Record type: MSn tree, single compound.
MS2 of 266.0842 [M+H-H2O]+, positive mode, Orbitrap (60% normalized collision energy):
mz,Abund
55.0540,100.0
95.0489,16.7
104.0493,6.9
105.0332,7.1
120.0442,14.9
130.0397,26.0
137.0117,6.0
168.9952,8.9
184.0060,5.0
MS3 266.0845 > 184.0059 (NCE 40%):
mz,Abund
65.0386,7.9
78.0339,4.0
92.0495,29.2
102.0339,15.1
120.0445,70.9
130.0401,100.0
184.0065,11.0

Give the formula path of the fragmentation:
C13H16NO3S+ -(C6H10)-> C7H6NO3S+
Q: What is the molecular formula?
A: C13H17NO4S
Q: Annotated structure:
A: CC1CCCCN1S(=O)(=O)c1ccccc1C(=O)O
